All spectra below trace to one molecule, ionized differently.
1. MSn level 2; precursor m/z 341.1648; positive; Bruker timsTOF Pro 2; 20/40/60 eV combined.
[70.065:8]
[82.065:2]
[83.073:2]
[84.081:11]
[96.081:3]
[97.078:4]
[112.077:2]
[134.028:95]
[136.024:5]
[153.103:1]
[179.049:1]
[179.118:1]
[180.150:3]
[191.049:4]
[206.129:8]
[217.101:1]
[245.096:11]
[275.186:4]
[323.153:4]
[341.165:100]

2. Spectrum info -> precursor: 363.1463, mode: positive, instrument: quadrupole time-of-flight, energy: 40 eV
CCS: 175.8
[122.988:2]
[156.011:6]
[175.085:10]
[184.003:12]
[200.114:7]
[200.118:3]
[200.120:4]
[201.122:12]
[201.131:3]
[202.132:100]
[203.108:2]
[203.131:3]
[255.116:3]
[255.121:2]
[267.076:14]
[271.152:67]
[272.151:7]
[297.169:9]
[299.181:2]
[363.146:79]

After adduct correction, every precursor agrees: 340.1575 from 341.1648 as [M+H]+; 340.1571 from 363.1463 as [M+Na]+.
Formula	C15H24N4O3S
Fragments	from the [M+Na]+ precursor, 297.169 C15H22N4NaO+, 271.152 C13H20N4NaO+, 202.132 C10H17N3Na+, 184.003 C5H7NNaO3S+, 175.085 C8H12N2NaO+
Smiles	Cc1cc(C)n(C2CCCN(C(=O)CN3CCCS3(=O)=O)C2)n1
